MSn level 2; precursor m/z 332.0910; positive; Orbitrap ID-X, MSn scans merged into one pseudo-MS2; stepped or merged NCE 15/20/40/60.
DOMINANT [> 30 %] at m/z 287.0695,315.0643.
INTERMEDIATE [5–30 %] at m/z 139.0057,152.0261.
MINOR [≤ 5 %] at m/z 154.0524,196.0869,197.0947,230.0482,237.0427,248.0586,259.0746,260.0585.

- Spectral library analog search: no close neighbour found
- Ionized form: [M+H]+
- What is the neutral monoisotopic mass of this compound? 331.0836
- Formula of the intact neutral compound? C15H14ClN5O2
- Key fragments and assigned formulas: 315.0643 C15H12ClN4O2+; 287.0695 C14H12ClN4O+; 259.0746 C13H12ClN4+
- SMILES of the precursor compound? Cc1nn(CC(N)=O)c(=O)c2nn(-c3ccccc3Cl)c(C)c12
